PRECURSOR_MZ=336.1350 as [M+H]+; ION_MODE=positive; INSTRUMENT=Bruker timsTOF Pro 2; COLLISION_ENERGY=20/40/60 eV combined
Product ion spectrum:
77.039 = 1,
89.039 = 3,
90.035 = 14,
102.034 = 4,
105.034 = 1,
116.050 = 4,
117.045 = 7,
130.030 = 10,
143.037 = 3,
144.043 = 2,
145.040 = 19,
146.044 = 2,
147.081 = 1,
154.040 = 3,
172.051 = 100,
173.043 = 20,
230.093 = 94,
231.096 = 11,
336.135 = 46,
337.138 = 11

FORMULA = C19H17N3O3
RDBE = 13
GROUPS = amide; benzene ring
SMILES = CC1COc2ccccc2CN1C(=O)c1n[nH]c(=O)c2ccccc12
